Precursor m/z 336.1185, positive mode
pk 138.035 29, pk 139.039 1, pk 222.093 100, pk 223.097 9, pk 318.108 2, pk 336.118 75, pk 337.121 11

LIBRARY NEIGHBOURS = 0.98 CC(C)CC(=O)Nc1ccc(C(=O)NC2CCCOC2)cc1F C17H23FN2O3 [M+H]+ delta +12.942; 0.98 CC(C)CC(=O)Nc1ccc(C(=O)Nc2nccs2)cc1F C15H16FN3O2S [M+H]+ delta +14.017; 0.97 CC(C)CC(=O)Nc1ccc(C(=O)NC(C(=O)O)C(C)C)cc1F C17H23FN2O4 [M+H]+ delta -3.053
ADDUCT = [M+H]+
FORMULA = C16H18FN3O2S
GROUPS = amide; benzene ring; thiazole; aryl fluoride
SMILES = Cc1csc(NC(=O)c2ccc(NC(=O)CC(C)C)c(F)c2)n1
INSTRUMENT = Bruker timsTOF Pro 2
COLLISION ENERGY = 20 eV
CCS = 188.5
